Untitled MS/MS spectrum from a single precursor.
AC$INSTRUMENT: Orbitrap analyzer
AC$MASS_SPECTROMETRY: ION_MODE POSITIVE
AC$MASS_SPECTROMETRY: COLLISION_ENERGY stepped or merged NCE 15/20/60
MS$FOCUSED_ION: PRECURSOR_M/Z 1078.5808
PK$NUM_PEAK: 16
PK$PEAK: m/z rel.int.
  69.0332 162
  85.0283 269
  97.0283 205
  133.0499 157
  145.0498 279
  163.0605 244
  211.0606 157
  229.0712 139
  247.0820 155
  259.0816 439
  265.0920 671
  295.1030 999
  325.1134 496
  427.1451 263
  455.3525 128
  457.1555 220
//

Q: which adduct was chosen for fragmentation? [M+NH4]+. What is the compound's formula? C52H84O22. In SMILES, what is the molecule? CC1(C)CCC2(C(=O)O)C(O)CC3(C)C(=CCC4C5(C)CCC(OC6OC(COC7OCC(O)C(O)C7OC7OCC(O)C(O)C7O)C(O)C(O)C6OC6OC(CO)C(O)C(O)C6O)C(C)(C)C5CCC43C)C2C1. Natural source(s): Pithecellobium dulce, Albizia inundata.
